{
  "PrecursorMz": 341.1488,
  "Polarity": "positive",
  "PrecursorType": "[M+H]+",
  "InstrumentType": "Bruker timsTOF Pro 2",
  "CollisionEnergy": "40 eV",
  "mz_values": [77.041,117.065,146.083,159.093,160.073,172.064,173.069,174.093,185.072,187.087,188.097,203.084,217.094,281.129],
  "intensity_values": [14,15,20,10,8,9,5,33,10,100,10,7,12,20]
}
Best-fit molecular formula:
C19H20N2O4
Which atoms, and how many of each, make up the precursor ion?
C19H21N2O4+
Indicative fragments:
77.041 = phenyl
Proposed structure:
COCN1C(=O)CCc2cc(NC(=O)COc3ccccc3)ccc21
